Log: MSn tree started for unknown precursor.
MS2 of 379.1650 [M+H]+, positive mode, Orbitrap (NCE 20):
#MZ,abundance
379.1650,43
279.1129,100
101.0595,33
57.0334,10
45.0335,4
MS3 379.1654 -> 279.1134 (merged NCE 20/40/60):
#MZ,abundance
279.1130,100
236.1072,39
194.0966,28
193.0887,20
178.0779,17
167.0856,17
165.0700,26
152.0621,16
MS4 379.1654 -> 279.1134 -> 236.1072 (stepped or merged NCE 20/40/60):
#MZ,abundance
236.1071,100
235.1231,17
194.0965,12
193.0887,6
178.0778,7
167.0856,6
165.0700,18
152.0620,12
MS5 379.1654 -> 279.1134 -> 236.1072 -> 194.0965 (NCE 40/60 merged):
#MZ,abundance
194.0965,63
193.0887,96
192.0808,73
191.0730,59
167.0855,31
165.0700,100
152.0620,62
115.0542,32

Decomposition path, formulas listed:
C22H23N2O4+ -(C5H8O2)-> C17H15N2O2+ -(CHNO)-> C16H14NO+ -(C2H2O)-> C14H12N+
formula	C22H22N2O4
smiles	O=c1nc(OCC2COCCO2)cc2n1CCc1cc(C#CC3CC3)ccc1-2
